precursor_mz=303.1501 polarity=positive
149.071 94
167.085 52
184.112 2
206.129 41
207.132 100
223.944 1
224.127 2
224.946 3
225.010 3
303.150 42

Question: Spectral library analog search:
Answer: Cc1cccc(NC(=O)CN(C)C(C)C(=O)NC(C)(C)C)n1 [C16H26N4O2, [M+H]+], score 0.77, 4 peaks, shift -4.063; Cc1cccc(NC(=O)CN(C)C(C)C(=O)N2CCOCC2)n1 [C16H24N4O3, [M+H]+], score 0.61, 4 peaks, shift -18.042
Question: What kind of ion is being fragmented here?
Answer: [M+H-H2O]+
Question: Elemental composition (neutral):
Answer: C20H20N2O2
Question: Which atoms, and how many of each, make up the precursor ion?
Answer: C20H19N2O+
Question: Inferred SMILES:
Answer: O=C(NCCC(O)c1cccc2ccccc12)Nc1ccccc1
Question: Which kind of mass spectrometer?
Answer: Orbitrap ID-X
Question: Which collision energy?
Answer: 15% (normalized)
